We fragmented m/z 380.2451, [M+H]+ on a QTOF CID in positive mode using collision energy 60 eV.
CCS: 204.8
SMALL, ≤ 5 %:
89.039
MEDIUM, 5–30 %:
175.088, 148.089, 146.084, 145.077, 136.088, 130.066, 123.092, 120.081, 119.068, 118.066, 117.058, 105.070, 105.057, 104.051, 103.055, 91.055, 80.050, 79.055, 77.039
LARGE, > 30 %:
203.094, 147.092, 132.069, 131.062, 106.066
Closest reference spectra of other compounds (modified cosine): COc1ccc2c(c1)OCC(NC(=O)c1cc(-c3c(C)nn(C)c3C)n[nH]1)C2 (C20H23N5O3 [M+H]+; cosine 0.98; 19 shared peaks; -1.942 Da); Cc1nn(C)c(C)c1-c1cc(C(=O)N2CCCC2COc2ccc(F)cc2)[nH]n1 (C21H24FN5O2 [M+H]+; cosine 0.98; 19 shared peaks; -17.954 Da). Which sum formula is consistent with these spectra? C22H29N5O. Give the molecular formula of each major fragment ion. 203.094 C10H11N4O+; 106.066 C7H8N+; 77.039 C6H5+. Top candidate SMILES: CCCCN(C(=O)c1cc(-c2c(C)nn(C)c2C)n[nH]1)C(C)c1ccccc1.
